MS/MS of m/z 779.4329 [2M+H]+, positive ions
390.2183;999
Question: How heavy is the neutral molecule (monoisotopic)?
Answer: 389.2115
Question: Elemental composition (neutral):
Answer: C21H28FN3O3
Question: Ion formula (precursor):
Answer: C42H57F2N6O6+
Question: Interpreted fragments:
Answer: 390.2183 C21H29FN3O3+
Question: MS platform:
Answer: Bruker timsTOF Pro 2
Question: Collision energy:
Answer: 20 eV
Question: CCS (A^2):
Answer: 279.5
